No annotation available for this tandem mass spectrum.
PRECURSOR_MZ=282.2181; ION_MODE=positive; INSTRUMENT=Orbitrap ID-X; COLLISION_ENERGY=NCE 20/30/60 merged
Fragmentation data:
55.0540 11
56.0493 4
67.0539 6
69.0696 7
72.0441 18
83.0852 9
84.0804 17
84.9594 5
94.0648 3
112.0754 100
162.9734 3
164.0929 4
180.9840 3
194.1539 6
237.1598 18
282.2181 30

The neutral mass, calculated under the [M+H]+ assumption, is 282.2181 - 1.0073 = 281.2108 Da.
Formula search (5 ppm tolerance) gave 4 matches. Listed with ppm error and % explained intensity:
C8H27N9S -0.7 ppm, 31%
C15H27N3O2 +1.8 ppm, 93%
C12H28FN3O3 -2.3 ppm, 8%
C10H28ClN7 +4.8 ppm, 8%
No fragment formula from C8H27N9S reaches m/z 112.0754, yet C15H27N3O2 explains it as C6H10NO+.
In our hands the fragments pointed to C15H27N3O2: +1.8 ppm, RDBE 4.
Fragment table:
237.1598 C13H21N2O2+, loss of dimethylamine or ethylamine (C2H7N)
194.1539 C12H20NO+, loss of C3H8N2O
112.0754 C6H10NO+, loss of C9H18N2O
84.0804 C5H10N+, loss of C10H18N2O2; tetrahydropyridinium (piperidine type)
83.0852 C6H11+, loss of C9H17N3O2
72.0441 C3H6NO+, loss of C12H22N2O
69.0696 C5H9+, loss of C10H19N3O2
67.0539 C5H7+, loss of C10H21N3O2
55.0540 C4H7+, loss of C11H21N3O2
These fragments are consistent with N4-cyclohexyl-N1,N1-dimethylpiperidine-1,4-dicarboxamide, C15H27N3O2 (CN(C)C(=O)N1CCC(C(=O)NC2CCCCC2)CC1).
